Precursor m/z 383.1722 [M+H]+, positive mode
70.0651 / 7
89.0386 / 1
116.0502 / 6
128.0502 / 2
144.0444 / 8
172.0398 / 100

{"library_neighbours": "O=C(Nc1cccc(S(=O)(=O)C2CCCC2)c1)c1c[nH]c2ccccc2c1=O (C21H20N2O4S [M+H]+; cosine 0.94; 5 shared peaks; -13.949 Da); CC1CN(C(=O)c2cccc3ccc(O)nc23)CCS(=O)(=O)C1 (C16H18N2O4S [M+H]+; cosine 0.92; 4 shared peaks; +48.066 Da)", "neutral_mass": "382.1641", "formula": "C20H22N4O4", "fragments": "172.0398 C10H6NO2+; 144.0444 C9H6NO+; 70.0651 C4H8N+", "diagnostic_ions": "70.0651 = pyrrolinium (proline/pyrrolidine immonium)", "groups": "amide, benzene ring, pyridine, pyrrolidine", "smiles": "O=C(NCC(=O)N1CCCC1C(=O)NC1CC1)c1cnc2ccccc2c1O", "instrument": "Bruker timsTOF Pro 2", "collision_energy": "60 eV", "ccs": "195.3"}
